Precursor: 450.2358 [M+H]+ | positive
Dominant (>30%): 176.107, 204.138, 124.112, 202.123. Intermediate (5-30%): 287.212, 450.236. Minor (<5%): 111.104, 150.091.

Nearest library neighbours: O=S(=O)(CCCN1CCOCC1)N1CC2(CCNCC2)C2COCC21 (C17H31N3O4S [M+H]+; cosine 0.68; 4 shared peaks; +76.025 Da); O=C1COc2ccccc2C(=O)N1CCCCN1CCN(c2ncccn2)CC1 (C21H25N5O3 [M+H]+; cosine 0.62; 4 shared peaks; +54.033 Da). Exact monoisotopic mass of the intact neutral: 449.2290. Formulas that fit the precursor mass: C24H30F3N3O2 (-1.1 ppm), C19H36FN5O2S2 (-2.1 ppm), C16H37FN3O8P (-3.8 ppm); 66 CHNOPSFCl formulas within 5 ppm. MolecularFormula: C24H30F3N3O2. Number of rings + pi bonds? 10. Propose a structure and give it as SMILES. FC(F)(F)c1ccc(OC2CCN(C3CCN(CCOc4ccccc4)CC3)CC2)nc1. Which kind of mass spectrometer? Orbitrap ID-X. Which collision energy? NCE 30.
